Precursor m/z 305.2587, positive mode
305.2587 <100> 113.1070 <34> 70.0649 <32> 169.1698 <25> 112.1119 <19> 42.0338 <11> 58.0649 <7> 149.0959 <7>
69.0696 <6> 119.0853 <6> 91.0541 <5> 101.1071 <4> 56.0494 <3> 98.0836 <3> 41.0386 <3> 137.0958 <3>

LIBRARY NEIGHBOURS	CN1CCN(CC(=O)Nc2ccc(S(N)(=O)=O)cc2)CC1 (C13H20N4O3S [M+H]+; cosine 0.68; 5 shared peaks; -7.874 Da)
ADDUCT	[M+H]+
FORMULA	C19H32N2O
GROUPS	tertiary amine, benzene ring, piperazine
SMILES	N1(C)CCN(CCCCCOc2c(C)ccc(C)c2C)CC1
INSTRUMENT	Orbitrap ID-X, MSn scans merged into one pseudo-MS2
COLLISION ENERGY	NCE 20/40/45/60 merged
